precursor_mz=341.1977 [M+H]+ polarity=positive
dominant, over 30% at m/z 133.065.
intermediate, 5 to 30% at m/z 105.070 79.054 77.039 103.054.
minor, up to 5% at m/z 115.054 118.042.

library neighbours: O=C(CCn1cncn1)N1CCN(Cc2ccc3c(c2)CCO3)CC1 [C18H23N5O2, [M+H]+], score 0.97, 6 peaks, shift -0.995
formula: C19H24N4O2
precursor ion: C19H25N4O2+
groups: amide, tertiary amine, benzene ring, pyrrolidine, pyrazole
smiles: CNC(=O)C1CN(Cc2ccc3c(c2)CCO3)CC1c1cnn(C)c1
instrument: Bruker timsTOF Pro 2
collision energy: 60 eV
ccs: 186.9
